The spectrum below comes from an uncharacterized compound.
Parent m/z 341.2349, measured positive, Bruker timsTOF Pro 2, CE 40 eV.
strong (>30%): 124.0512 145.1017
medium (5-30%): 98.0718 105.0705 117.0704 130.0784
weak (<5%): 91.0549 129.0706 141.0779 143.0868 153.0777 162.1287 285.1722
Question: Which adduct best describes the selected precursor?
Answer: [M+H]+
Question: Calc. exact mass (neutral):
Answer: 340.2263
Question: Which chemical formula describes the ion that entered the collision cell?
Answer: C20H29N4O+
Question: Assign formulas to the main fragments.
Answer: 145.1017 C11H13+, 130.0784 C10H10+, 124.0512 C5H6N3O+, 105.0705 C8H9+, 98.0718 C4H8N3+
Question: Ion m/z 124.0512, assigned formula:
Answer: C5H6N3O+
Question: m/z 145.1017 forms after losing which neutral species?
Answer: C9H16N4O
Question: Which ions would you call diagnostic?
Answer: 91.0549 = benzyl/tropylium
Question: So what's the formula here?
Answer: C20H28N4O
Question: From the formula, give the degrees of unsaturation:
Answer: 9
Question: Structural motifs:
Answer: urea, benzene ring, pyrrolidine, pyrazole
Question: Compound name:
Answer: N-(1-tert-butyl-3-methyl-1H-pyrazol-5-yl)-2-(4-methylphenyl)pyrrolidine-1-carboxamide
Question: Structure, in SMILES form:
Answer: Cc1ccc(C2CCCN2C(=O)Nc2cc(C)nn2C(C)(C)C)cc1
